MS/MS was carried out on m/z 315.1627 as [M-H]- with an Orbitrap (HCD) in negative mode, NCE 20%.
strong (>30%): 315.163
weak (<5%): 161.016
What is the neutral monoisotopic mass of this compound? 316.1699. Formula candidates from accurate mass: C17H21FN4O (+0.1 ppm), C9H25FN6O3S (+2.2 ppm), C16H28O4S (-2.7 ppm), C14H22F2N4O2 (-3.5 ppm), C10H18F2N10 (+5.0 ppm); 12 CHNOPSFCl formulas within 5 ppm. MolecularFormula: C17H21FN4O. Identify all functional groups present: tertiary amine, nitrile, urea, benzene ring, pyrrolidine, aryl fluoride. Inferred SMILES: N#Cc1cc(NC(=O)N2CCC(CN3CCCC3)C2)ccc1F.
